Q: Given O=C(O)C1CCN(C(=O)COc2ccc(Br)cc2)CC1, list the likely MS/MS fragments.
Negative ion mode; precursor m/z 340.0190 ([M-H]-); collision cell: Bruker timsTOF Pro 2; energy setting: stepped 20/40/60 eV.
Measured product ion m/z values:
78.919, 242
128.072, 656
170.945, 721
238.023, 57
340.019, 999
